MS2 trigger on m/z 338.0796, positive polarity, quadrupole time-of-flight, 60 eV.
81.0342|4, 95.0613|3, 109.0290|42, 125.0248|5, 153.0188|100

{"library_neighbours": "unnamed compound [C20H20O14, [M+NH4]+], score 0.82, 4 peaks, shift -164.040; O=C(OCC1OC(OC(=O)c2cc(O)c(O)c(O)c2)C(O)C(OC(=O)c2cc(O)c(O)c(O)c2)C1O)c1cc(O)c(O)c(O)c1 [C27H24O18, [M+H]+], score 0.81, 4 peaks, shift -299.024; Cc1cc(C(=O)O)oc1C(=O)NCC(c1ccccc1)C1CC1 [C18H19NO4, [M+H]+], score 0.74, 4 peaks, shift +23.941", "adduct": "[M+H]+", "formula": "C16H16ClNO5", "rdbe": "9", "smiles": "Cc1cc(C(=O)O)oc1C(=O)NCC(C)Oc1cccc(Cl)c1", "name": "5-{[2-(3-chlorophenoxy)propyl]carbamoyl}-4-methylfuran-2-carboxylic acid"}
